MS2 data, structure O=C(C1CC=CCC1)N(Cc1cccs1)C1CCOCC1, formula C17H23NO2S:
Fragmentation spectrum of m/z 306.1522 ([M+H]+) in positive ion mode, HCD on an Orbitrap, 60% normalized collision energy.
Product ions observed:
big peaks (30-100%): 97.0103 [C5H5S+] | mid-size peaks (5-30%): 70.0648 [C4H8N+] / 81.0695 [C6H9+] | small peaks (0-5%): 53.0384 [C4H5+] / 114.0910 [C6H12NO+]
